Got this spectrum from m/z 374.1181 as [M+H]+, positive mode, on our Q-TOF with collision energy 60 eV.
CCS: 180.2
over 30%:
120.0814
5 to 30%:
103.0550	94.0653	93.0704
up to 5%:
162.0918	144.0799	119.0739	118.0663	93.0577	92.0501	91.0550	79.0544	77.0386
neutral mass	373.1096
diagnostic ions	91.0550 = benzyl/tropylium, 77.0386 = phenyl
formula	C18H19N3O4S
smiles	CC(=O)Nc1cccc(C(C)NS(=O)(=O)Cc2noc3ccccc23)c1
